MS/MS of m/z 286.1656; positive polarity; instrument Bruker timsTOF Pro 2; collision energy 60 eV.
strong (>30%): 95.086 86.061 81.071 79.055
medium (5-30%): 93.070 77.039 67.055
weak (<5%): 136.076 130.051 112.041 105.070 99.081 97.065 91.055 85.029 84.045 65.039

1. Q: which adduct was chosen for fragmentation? [M+H]+
2. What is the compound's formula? C14H23NO5
3. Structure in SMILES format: CC1CCC(CCC(=O)N2CCOCC2CC(=O)O)O1
